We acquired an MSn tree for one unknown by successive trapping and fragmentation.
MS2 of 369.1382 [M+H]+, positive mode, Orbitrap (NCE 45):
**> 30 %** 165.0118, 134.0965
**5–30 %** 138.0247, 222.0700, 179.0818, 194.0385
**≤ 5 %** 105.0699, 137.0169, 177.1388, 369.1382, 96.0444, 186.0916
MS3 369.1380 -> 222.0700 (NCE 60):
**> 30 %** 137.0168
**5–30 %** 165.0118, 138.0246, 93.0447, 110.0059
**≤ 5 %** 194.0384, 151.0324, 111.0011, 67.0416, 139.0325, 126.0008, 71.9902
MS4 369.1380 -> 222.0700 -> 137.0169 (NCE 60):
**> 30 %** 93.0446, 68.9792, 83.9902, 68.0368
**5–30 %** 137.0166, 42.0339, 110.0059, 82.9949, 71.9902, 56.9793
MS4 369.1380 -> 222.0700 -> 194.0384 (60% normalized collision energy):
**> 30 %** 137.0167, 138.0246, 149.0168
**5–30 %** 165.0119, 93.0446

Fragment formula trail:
C19H21N4O2S+ -(C9H9NO)-> C10H12N3OS+ -(C4H7NO)-> C6H5N2S+
C19H21N4O2S+ -(C9H9NO)-> C10H12N3OS+ -(C2H4)-> C8H8N3OS+
Q: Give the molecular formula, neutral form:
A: C19H20N4O2S
Q: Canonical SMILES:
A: c1cccc(CC2C(=O)NCCCN2C(=O)Cc2csc3nccn23)c1
